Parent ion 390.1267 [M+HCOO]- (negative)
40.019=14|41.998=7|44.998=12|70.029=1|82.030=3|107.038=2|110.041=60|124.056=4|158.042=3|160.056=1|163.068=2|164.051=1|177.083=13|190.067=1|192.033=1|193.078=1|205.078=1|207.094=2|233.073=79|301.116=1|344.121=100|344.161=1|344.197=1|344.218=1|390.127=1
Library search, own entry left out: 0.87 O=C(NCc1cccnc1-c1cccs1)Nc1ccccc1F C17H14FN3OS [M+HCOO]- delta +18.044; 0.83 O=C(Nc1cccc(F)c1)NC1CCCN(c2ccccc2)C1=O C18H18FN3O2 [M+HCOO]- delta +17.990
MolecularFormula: C18H17F2N3O2
Elemental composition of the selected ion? C19H18F2N3O4-
Note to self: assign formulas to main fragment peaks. 344.121 C18H16F2N3O2-, 233.073 C12H10FN2O2-, 110.041 C6H5FN-
Diagnostic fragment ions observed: 41.998 = cyanate
Exam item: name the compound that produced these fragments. 3-[1-(4-FLUORO-3-METHYLPHENYL)-2-OXOPYRROLIDIN-3-YL]-1-(4-FLUOROPHENYL)UREA
Elucidated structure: Cc1cc(N2CCC(NC(=O)Nc3ccc(F)cc3)C2=O)ccc1F
Instrument: Orbitrap ID-X, MSn scans merged into one pseudo-MS2
Collision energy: NCE 15/20/40/60 merged
